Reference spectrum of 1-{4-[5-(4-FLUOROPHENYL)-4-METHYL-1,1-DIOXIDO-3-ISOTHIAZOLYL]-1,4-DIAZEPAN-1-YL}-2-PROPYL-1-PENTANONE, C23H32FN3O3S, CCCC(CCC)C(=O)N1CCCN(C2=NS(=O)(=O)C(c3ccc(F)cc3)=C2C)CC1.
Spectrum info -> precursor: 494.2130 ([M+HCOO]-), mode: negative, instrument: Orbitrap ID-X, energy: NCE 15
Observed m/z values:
'44.9976': 1.00,
'160.0560': 0.06,
'258.1403': 0.07,
'289.1590': 0.03,
'384.2453': 0.18,
'448.2074': 0.98,
'450.2241': 0.03
